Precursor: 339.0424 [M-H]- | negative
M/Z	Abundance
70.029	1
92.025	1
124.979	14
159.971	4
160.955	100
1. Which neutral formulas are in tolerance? C14H14Cl2N4O2 (+0.9 ppm), C13H16F3O3PS (-3.9 ppm), C12H9F5N2O4 (+4.2 ppm), C20H8F4O (-4.3 ppm); 63 CHNOPSFCl formulas within 5 ppm
2. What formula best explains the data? C14H14Cl2N4O2
3. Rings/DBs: 9
4. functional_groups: amide, benzene ring, pyrazole, aryl chloride
5. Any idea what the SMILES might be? n1ccc(C=NNC(=O)C(C)Oc2cc(Cl)ccc2Cl)n1C
6. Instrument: Orbitrap ID-X
7. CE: NCE 60%
